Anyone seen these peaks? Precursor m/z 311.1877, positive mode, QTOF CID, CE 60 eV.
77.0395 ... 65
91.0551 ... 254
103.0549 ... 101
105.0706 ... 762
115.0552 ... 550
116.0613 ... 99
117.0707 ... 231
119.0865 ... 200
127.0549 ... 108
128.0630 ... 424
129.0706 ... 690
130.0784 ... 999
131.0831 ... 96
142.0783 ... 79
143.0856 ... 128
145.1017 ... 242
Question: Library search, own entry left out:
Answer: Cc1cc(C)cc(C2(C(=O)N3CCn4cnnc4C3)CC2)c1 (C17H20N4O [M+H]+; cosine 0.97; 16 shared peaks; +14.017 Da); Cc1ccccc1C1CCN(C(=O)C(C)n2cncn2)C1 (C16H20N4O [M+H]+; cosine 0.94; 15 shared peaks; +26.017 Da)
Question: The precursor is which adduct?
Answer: [M+H]+
Question: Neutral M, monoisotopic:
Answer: 310.1794
Question: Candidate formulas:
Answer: C10H24ClFN8 (+2.5 ppm), C18H22N4O (+3.4 ppm), C17H26O5 (+7.7 ppm); 22 CHNOPSFCl formulas within 10 ppm
Question: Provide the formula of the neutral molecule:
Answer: C18H22N4O
Question: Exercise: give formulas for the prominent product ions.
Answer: 130.0784 C10H10+, 129.0706 C10H9+, 105.0706 C8H9+
Question: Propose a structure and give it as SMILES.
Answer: Cc1cc(C)cc(C2(C(=O)N3CCn4nc(C)nc4C3)CC2)c1
